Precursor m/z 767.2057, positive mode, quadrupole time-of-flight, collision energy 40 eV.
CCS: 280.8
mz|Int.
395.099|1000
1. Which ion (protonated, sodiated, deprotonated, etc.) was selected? [2M+Na]+
2. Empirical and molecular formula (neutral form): C20H15F3N2O2
